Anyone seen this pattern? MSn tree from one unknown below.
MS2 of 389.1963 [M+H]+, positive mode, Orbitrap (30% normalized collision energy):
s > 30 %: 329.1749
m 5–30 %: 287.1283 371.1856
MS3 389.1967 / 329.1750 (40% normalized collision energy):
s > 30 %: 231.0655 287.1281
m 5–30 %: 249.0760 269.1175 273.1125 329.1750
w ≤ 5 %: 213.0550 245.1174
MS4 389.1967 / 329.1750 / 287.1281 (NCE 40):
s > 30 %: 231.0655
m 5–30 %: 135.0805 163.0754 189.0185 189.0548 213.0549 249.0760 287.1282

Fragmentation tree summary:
C22H29O6+, minus C2H4O2 gives C20H25O4+, minus C3H6 gives C17H19O4+
- Neutral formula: C22H28O6
- Identify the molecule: Calolongic acid
- SMILES: CCCC(CC(=O)O)c1c(O)c2c(c3c1OC(C)(C)C=C3)OC(C)C(C)C2=O
- Producer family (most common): Calophyllaceae
